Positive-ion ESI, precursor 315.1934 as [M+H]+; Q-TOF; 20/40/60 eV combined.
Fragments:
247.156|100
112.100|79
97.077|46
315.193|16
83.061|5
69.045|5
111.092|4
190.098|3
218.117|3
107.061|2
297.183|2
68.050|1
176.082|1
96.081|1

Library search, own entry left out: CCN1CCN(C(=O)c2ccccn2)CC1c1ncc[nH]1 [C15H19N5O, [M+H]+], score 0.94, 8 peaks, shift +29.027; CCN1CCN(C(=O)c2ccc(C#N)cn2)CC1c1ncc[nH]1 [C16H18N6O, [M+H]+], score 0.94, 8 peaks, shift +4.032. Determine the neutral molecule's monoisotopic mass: 314.1855. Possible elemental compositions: C13H23FN6O2 (-1.7 ppm), C16H22N6O (+2.0 ppm), C15H27ClN4O (-3.9 ppm), C21H24F2 (+4.8 ppm), C13H26N6OS (-8.8 ppm); 23 CHNOPSFCl formulas within 10 ppm. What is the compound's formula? C16H22N6O. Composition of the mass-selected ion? C16H23N6O+. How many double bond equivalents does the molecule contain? 9. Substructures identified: amide; tertiary amine; piperazine; imidazole; pyrimidine. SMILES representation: CCN1CCN(C(=O)c2cc(C)nc(C)n2)CC1c1ncc[nH]1.
